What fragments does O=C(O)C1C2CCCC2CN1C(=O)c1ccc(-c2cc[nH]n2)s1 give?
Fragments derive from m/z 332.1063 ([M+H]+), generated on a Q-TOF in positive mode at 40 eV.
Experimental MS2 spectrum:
strong (>30%): 177.0125
medium (5-30%): 121.0114 149.0176 179.0099
weak (<5%): 105.0457 110.0975 122.0067
